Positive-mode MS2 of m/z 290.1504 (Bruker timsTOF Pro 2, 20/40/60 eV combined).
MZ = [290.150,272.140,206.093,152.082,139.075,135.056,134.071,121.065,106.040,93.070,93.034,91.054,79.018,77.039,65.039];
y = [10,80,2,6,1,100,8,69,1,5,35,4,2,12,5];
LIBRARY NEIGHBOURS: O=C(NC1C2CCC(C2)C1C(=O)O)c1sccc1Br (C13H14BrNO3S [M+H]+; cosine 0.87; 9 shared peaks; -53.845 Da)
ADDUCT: [M+H]+
CANDIDATE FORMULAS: C15H19N3O3 (+1.7 ppm), C12H23ClF3NO (+3.8 ppm), C14H24ClNO3 (-4.7 ppm), C15H22ClF2N (+7.7 ppm); 19 CHNOPSFCl formulas within 10 ppm
FORMULA: C15H19N3O3
PRECURSOR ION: C15H20N3O3+
RDBE: 8
SMILES: O=C(NC1C2CCC(C2)C1C(=O)O)c1cc2n(n1)CCC2
